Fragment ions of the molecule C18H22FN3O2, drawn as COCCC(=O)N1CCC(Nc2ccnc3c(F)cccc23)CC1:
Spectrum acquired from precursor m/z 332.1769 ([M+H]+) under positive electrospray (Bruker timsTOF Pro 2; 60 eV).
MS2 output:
163.0670|100 (C9H8FN2+)
116.0500|28 (C8H6N+)
84.0812|23 (C5H10N+)
143.0608|16 (C9H7N2+)
89.0393|4
155.0611|4
175.0670|4 (C10H8FN2+)
146.0404|3 (C9H5FN+)
142.0533|2
148.0564|2 (C9H7FN+)
